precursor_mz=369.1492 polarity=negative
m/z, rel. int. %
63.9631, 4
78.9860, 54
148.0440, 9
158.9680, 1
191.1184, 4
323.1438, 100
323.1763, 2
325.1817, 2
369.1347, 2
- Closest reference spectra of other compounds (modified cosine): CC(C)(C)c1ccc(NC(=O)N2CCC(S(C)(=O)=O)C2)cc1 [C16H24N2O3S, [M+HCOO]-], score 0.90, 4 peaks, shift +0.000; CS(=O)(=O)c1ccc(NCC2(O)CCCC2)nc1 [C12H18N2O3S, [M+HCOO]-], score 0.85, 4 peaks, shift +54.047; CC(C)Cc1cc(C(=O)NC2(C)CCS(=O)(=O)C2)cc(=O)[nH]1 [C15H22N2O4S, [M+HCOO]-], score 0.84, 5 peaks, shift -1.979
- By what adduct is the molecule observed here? [M+HCOO]-
- Neutral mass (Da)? 324.1508
- Formulas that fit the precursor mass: C14H18F2N6O (-0.1 ppm), C16H24N2O3S (+0.7 ppm), C16H22ClFN4 (-2.2 ppm), C17H25O4P (+6.0 ppm), C14H21FN6S (-6.9 ppm); 39 CHNOPSFCl formulas within 10 ppm
- Based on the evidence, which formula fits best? C16H24N2O3S
- Annotated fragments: 323.1438 C16H23N2O3S-, 148.0440 C5H10NO2S-, 78.9860 CH3O2S-
- Neutral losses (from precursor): CH2O2 (formic acid from the adduct) to 323.1438
- What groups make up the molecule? sulfone; urea; benzene ring; pyrrolidine
- Compound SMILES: Cc1cccc(C)c1C(C)NC(=O)N1CCC(S(C)(=O)=O)C1
- Which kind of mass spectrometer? Bruker timsTOF Pro 2
- Collision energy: stepped 20/40/60 eV
- Collision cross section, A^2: 187.7
